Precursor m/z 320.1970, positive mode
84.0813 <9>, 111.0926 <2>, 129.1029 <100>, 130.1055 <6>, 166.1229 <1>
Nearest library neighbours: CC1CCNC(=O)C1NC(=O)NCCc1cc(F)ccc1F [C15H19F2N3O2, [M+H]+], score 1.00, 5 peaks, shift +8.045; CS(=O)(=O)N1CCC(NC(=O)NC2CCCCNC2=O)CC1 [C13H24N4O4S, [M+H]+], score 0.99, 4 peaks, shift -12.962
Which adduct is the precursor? [M+H]+
Top-ranked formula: C17H25N3O3
Q: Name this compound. 1-(4-methyl-2-oxopiperidin-3-yl)-3-[1-(3-methylphenoxy)propan-2-yl]urea
Which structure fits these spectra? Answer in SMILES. Cc1cccc(OCC(C)NC(=O)NC2C(=O)NCCC2C)c1
Which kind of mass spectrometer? Bruker timsTOF Pro 2
Energy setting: 20 eV
CCS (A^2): 175.9
